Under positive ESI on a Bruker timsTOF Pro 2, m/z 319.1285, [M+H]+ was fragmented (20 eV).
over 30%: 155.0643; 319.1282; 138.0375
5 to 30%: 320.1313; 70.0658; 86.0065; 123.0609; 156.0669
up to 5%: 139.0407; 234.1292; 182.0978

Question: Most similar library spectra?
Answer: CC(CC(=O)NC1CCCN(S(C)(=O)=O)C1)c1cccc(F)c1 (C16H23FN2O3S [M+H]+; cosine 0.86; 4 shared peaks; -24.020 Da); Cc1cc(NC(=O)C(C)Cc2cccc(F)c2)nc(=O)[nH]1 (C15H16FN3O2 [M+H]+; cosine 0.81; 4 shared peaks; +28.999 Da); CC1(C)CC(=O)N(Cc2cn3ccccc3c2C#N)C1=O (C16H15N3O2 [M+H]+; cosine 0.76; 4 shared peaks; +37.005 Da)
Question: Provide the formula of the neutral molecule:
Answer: C17H19FN2OS
Question: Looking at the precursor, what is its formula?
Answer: C17H20FN2OS+
Question: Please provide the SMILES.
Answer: c1cnc(C2CCCN2C(=O)CC(C)c2ccc(F)cc2)s1
